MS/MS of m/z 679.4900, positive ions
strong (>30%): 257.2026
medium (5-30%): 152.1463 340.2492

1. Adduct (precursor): [2M+H]+
2. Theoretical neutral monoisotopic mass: 339.2423
3. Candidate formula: C20H29N5
4. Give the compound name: 3-benzyl-9-[(4-methyl-4H-1,2,4-triazol-3-yl)methyl]-3,9-diazaspiro[5.5]undecane
5. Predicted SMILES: Cn1cnnc1CN1CCC2(CCN(Cc3ccccc3)CC2)CC1
6. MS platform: Bruker timsTOF Pro 2
7. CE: 60 eV
8. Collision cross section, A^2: 270.6
